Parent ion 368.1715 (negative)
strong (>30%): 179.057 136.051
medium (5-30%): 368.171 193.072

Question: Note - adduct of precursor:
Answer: [M-H]-
Question: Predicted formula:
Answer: C19H23N5O3
Question: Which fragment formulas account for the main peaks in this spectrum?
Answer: 193.072 C8H9N4O2-, 179.057 C7H7N4O2-
Question: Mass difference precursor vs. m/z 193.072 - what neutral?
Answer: C11H13NO
Question: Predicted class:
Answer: Organoheterocyclic compounds > Imidazopyrimidines > Purines and purine derivatives
Question: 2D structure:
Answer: CCC(C)c1ccc(NC(=O)Cn2cnc3c2c(=O)n(C)c(=O)n3C)cc1
Question: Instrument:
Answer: Orbitrap ID-X
Question: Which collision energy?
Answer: NCE 30
